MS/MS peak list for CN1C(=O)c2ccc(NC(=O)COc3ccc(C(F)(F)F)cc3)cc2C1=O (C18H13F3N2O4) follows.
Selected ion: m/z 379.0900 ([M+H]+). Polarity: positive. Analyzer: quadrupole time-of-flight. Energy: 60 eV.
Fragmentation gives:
strong (>30%): 217.0621 189.0661 [C10H9N2O2+] 160.0396 [C9H6NO2+] 143.0313 132.0446 [C8H6NO+]
medium (5-30%): 176.0583 [C9H8N2O2+] 145.0253 [C7H4F3+] 104.0500 [C7H6N+]
